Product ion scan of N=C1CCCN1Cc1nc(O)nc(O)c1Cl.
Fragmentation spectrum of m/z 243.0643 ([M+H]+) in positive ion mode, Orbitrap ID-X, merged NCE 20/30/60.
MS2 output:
#m/z  intensidade  atribuição
52.0183  2  C3H2N+
68.0495  17  C4H6N+
87.9949  2
97.0761  4  C5H9N2+
104.0262  2
119.0604  20
129.9691  2  C4HClNO2+
131.0007  2  C4H4ClN2O+
146.9957  3  C4H4ClN2O2+
155.0372  37
162.0664  7  C8H8N3O+
183.0322  100  C8H8ClN2O+
201.0429  8  C8H10ClN2O2+
226.0381  58  C9H9ClN3O2+
243.0646  23  C9H12ClN4O2+
